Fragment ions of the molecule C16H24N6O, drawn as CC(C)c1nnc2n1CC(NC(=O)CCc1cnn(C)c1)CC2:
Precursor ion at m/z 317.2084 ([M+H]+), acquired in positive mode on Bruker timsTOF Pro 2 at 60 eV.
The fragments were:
strong (30-100%): 95.0607 [C5H7N2+] | medium (5-30%): 112.0870 [C5H10N3+], 122.0715 [C6H8N3+], 125.0953, 138.1036 [C7H12N3+], 148.0877 [C8H10N3+], 149.0946, 164.1190 [C9H14N3+]
CCS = 167.5
